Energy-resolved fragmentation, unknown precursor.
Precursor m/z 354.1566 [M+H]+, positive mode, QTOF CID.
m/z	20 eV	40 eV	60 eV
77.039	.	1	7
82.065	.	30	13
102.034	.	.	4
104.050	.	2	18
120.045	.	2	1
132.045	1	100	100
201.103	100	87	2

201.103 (C12H13N2O+) dominates at low energy and 132.045 (C8H6NO+) at high energy.
Fragments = 201.103 C12H13N2O+, 132.045 C8H6NO+, 104.050 C7H6N+, 82.065 C5H8N+
Formula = C18H19N5O3
Smiles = O=C(NC1CC1)c1noc(C2CCCN2Cc2nc3ccccc3o2)n1
